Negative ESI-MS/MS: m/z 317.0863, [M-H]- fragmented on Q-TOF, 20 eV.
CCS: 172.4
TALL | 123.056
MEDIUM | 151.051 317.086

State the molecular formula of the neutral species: C15H12F2N4O2
Annotated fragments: 123.056 C6H7N2O-
What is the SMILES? Cc1ncn(Cc2nc(-c3ccc(F)c(F)c3)no2)c(=O)c1C
